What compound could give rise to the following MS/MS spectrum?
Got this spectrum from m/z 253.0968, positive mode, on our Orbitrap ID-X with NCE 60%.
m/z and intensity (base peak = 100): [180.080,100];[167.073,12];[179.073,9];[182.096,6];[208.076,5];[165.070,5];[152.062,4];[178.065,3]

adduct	[M+H]+
formula	C15H12N2O2
class	Organoheterocyclic compounds > Benzazepines > Dibenzazepines
smiles	c1ccc2c(c1)N(C(N)=O)c1ccccc1C(=O)C2
name	Oxcarbazepine
